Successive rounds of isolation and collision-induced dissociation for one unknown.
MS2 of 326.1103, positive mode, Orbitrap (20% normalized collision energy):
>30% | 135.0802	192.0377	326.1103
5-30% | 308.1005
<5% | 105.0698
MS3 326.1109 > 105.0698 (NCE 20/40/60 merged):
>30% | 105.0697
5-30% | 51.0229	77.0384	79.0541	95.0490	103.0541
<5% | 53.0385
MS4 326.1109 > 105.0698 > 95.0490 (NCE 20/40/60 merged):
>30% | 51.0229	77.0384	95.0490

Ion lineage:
C15H15F3N3O2+ -(C7H6F3N3O2)-> C8H9+
1. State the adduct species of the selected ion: [M+H]+
2. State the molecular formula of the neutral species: C15H14F3N3O2
3. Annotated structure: COc1cccc(CCNC(=O)c2nccc(C(F)(F)F)n2)c1
4. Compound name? N-[2-(3-methoxyphenyl)ethyl]-4-(trifluoromethyl)pyrimidine-2-carboxamide
